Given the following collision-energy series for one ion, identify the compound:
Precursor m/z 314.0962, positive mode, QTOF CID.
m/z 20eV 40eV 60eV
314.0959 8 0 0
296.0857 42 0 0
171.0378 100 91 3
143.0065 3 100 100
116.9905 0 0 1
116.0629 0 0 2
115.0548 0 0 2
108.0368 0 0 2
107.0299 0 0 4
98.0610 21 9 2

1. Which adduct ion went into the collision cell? [M+H]+
2. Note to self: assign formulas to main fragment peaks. 296.0857 C15H16ClFNO2+; 171.0378 C9H9ClF+; 98.0610 C5H8NO+
3. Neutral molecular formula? C15H17ClFNO3
4. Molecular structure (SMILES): c1cc(Cl)cc(F)c1C(C)(C)C(=O)NC1CC(C(=O)O)C1
5. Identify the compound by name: (1s,3s)-3-[2-(4-chloro-2-fluorophenyl)-2-methylpropanamido]cyclobutane-1-carboxylic acid
